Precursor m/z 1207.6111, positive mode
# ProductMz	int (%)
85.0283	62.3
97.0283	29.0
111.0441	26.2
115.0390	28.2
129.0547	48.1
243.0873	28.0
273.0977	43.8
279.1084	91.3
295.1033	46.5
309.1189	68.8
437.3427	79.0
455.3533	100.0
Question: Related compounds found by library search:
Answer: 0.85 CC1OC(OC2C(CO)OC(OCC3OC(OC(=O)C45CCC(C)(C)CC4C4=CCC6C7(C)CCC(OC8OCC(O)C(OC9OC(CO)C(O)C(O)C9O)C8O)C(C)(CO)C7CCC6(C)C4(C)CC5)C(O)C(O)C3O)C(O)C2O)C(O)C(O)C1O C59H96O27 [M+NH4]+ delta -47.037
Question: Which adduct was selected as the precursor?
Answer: [M+H]+
Question: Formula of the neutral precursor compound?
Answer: C58H94O26
Question: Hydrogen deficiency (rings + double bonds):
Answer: 12
Question: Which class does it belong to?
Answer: Lipids and lipid-like molecules / Prenol lipids
Question: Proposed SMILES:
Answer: CC1OC(OC2C(OC3CCC4(C)C(CCC5(C)C4CC=C4C6CC(C)(C)CCC6(C(=O)OC6OC(CO)C(OC7OC(CO)C(O)C(O)C7O)C(O)C6O)CCC45C)C3(C)CO)OCC(O)C2OC2OCC(O)C(O)C2O)C(O)C(O)C1O
Question: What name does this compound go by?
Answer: Fulvotomentoside A
Question: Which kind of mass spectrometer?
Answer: Orbitrap ID-X, MSn scans merged into one pseudo-MS2
Question: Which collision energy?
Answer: NCE 15/20/40/60 merged
